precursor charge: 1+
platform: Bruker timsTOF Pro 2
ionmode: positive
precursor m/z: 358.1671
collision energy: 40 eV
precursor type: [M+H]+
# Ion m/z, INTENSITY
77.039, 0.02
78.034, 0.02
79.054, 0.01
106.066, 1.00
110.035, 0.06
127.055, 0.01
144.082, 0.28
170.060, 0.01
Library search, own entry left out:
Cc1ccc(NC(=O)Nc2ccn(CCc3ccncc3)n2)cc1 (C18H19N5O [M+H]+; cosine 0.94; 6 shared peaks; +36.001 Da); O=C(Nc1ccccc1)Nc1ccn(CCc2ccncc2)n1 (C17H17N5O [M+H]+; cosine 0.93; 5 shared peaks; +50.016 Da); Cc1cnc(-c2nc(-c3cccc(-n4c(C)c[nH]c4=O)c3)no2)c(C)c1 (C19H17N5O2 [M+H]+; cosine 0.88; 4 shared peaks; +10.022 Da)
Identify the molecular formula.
C21H19N5O
Identity:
1-(naphthalen-1-yl)-3-{1-[2-(pyridin-4-yl)ethyl]-1H-pyrazol-3-yl}urea
Annotated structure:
O=C(Nc1ccn(CCc2ccncc2)n1)Nc1cccc2ccccc12
